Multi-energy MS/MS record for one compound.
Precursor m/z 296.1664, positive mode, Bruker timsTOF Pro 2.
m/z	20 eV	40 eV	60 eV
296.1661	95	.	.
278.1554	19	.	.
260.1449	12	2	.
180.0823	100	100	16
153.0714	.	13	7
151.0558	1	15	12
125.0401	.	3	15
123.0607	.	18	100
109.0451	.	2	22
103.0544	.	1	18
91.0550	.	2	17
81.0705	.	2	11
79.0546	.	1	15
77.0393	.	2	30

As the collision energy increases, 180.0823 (C10H11FNO+) gives way to 123.0607 (C8H8F+) as the dominant ion.
adduct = [M+H]+
formula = C16H22FNO3
smiles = OC(CN1CCOc2cccc(F)c2C1)C1(O)CCCC1
